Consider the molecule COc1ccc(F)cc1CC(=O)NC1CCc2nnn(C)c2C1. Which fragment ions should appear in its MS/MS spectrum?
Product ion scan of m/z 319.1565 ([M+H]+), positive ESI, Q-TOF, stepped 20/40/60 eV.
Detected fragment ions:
high [> 30 %] at m/z 108.081 136.087 [C7H10N3+] 319.157 [C16H20FN4O2+].
mid [5–30 %] at m/z 77.038 [C6H5+] 93.058 106.066 109.045 [C7H6F+] 139.056 [C8H8FO+].
